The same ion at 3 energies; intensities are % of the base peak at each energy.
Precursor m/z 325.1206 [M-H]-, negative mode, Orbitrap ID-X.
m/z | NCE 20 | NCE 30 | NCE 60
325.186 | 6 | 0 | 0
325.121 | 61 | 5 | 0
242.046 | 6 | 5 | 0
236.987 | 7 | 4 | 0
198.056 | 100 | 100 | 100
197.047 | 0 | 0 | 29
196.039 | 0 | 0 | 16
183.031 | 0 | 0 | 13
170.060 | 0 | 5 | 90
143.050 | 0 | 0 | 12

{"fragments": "198.056 C12H8NO2-; 197.047 C12H7NO2-; 196.039 C12H6NO2-; 183.031 C11H5NO2-; 170.060 C11H8NO-", "formula": "C18H18N2O4", "smiles": "Cn1c(C(=O)NCC2CCCO2)cc2c(=O)oc3ccccc3c21", "name": "1-METHYL-4-OXO-N-[(OXOLAN-2-YL)METHYL]-1H,4H-CHROMENO[4,3-B]PYRROLE-2-CARBOXAMIDE"}
